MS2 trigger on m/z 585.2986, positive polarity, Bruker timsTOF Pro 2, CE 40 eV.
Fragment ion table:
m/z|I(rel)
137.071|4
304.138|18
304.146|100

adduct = [2M+Na]+
neutral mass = 281.1540
precursor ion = C28H40F2N6NaO4+
fragments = 137.071 C7H9N2O+
formula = C14H20FN3O2
name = N-[2-(2-ethylmorpholin-4-yl)ethyl]-3-fluoropyridine-2-carboxamide
smiles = n1cccc(F)c1C(=O)NCCN1CCOC(CC)C1
